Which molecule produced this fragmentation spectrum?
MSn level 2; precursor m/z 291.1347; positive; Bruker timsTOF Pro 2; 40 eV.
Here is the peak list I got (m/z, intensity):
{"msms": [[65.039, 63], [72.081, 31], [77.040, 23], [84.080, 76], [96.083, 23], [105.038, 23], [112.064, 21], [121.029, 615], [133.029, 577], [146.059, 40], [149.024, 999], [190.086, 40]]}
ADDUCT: [M+H]+
FORMULA: C15H18N2O4
SMILES: CCN1CCCN(C(=O)c2cccc(C(=O)O)c2)CC1=O
